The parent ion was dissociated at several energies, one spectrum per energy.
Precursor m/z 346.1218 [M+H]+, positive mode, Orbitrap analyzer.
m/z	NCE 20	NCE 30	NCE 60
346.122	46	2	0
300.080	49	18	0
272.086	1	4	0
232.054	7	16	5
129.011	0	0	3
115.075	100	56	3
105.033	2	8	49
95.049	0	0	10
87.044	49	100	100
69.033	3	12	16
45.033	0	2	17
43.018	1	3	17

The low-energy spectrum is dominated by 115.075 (C6H11O2+), the high-energy spectrum by 87.044 (C4H7O2+).
Q: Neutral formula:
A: C17H19N3O3S
Q: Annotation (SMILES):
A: CCOC(=O)CCCSc1ccc(NC(=O)c2ccccc2)nn1
